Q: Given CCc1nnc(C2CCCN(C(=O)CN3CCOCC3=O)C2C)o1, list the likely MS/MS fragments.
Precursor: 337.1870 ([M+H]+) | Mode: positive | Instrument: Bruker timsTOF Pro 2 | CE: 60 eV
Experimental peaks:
Mz = [86.0606, 98.0609, 114.0554, 140.1191, 153.1032];
intensity = [999, 26, 270, 41, 758];
Ion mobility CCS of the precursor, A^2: 173.3
